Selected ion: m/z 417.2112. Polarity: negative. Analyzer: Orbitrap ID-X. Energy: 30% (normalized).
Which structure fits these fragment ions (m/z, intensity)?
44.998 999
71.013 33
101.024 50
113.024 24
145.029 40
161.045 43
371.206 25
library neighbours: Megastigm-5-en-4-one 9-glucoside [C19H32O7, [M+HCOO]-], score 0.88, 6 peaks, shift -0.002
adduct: [M+HCOO]-
formula: C19H32O7
precursor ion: C20H33O9-
groups: ketone, alcohol, glycoside
name: 3,5,5-Trimethyl-4-[3-(beta-D-glucopyranosyloxy)butyl]-2-cyclohexene-1-one
smiles: CC1=CC(=O)CC(C)(C)C1CCC(C)OC1OC(CO)C(O)C(O)C1O
reported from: Epimedium sagittatum, Epimedium grandiflorum
